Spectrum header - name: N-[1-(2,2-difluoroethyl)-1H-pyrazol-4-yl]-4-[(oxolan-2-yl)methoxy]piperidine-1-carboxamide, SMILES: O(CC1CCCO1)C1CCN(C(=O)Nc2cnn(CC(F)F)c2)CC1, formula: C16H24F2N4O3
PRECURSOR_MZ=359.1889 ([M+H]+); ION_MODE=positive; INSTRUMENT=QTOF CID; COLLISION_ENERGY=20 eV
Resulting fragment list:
84.0814;0.16,85.0652;0.30,110.0609;1.00,128.0718;0.17,168.1391;0.11,212.1290;0.78,257.1214;0.55,359.1901;0.49
Ion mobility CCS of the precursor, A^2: 178.4
